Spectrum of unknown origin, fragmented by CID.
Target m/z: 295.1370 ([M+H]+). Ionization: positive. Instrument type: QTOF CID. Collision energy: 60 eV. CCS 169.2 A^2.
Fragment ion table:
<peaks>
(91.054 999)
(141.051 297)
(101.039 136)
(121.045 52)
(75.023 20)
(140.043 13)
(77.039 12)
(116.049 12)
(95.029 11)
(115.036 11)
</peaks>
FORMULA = C14H16F2N4O
SMILES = CCCc1nc(C(N)=O)nn1Cc1ccc(C(F)F)cc1
